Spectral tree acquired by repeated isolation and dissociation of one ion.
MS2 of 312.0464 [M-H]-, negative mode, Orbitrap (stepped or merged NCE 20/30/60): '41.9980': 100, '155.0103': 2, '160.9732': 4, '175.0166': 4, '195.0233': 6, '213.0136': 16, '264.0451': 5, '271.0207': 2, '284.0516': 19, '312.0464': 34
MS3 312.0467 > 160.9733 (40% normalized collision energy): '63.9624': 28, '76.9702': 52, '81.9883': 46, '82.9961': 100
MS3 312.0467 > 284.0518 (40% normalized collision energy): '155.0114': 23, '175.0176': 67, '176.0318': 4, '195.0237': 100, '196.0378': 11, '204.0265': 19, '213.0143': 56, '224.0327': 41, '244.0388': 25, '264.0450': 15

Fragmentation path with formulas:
C12H8F6NO2- -(CO)-> C11H8F6NO-
1. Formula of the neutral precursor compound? C12H9F6NO2
2. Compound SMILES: CC1NC(=O)OC1c1cc(C(F)(F)F)cc(C(F)(F)F)c1
